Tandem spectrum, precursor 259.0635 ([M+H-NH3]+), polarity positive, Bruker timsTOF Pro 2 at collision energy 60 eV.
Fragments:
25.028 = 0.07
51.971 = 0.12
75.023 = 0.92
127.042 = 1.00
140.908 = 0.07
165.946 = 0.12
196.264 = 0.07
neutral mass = 275.0825
candidate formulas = C6H16Cl2FN7 (-0.2 ppm), C14H14ClN3O (+0.8 ppm), C7H11ClFN9 (+6.5 ppm); 33 CHNOPSFCl formulas within 10 ppm
formula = C14H14ClN3O
smiles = C1(N)CCN(C(=O)c2ccc3ccc(Cl)cc3n2)C1
